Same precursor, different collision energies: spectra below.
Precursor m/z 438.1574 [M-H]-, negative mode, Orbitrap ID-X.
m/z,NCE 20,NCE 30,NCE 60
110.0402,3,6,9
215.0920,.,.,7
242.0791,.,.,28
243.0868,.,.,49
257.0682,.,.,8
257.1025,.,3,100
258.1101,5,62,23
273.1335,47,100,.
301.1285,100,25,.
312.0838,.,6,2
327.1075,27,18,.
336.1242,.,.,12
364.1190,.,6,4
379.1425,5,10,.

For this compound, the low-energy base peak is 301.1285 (C15H17N4O3-) and the high-energy base peak is 257.1025 (C13H13N4O2-).
Predicted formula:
C22H22FN5O4
Structure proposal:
C(C(=O)Nc1ccc(F)cc1)n1c(=O)n2nc(CCC)nc2c2cc(OC)c(OC)cc21
